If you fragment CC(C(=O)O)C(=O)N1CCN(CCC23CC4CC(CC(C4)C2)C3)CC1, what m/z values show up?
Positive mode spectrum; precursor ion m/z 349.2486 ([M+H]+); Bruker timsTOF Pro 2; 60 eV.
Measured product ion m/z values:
249.233 | 100; 135.117 | 64; 107.086 | 19; 93.070 | 17; 206.191 | 12; 87.092 | 11; 79.054 | 10; 163.149 | 9; 81.070 | 8; 121.101 | 7; 159.081 | 4; 77.039 | 3; 95.087 | 3; 247.218 | 3
